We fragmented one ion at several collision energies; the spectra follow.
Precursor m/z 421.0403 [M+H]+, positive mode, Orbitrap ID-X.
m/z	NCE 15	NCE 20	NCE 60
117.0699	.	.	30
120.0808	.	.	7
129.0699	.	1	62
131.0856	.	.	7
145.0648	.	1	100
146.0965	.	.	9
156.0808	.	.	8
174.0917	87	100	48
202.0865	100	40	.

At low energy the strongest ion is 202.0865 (C12H12NO2+), but at high energy 145.0648 (C10H9O+) outgrows it.
{"fragments": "202.0865 C12H12NO2+; 174.0917 C11H12NO+; 145.0648 C10H9O+; 129.0699 C10H9+; 117.0699 C9H9+", "formula": "C18H17IN2O2", "smiles": "O=C(CN1CC(c2ccccc2)CC1=O)Nc1ccccc1I"}
